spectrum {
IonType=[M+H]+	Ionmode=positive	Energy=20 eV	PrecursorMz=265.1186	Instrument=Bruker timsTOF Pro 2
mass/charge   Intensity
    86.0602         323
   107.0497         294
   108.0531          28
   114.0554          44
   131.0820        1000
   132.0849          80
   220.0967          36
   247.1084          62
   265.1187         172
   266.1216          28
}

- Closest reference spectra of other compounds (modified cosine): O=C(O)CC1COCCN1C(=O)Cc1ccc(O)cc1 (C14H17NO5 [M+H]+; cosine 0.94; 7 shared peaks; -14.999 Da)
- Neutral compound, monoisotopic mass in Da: 264.1110
- Identify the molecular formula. C13H16N2O4
- Note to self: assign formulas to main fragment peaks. 247.1084 C13H15N2O3+, 131.0820 C5H11N2O2+, 114.0554 C5H8NO2+, 107.0497 C7H7O+, 86.0602 C4H8NO+
- How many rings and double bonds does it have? 7
- What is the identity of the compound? 4-[2-(2-hydroxyphenyl)acetyl]morpholine-2-carboxamide
- Predicted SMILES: NC(=O)C1CN(C(=O)Cc2ccccc2O)CCO1
